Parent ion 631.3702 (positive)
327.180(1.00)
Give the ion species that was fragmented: [2M+Na]+. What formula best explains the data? C16H24N4O2. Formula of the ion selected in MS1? C32H48N8NaO4+. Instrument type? Bruker timsTOF Pro 2. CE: 20/40/60 eV combined. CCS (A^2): 252.6.
